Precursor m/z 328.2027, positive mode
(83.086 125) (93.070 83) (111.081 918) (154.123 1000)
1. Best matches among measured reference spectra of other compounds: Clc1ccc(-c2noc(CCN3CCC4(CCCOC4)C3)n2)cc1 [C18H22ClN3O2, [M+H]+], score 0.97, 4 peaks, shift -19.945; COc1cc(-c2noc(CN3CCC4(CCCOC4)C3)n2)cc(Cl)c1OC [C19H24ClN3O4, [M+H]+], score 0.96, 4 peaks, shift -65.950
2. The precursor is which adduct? [M+H-CH3OH]+
3. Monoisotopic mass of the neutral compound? 359.2209
4. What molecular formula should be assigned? C20H29N3O3
5. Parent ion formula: C19H26N3O2+
6. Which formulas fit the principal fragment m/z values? 154.123 C9H16NO+, 111.081 C7H11O+, 83.086 C6H11+
7. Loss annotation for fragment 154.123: C10H10N2O
8. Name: 3-(4-methoxyphenyl)-N-[4-(methylcarbamoyl)cyclohexyl]pyrrolidine-1-carboxamide
9. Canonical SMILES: CNC(=O)C1CCC(NC(=O)N2CCC(c3ccc(OC)cc3)C2)CC1
10. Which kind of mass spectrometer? Bruker timsTOF Pro 2
11. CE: 40 eV
12. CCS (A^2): 175.6
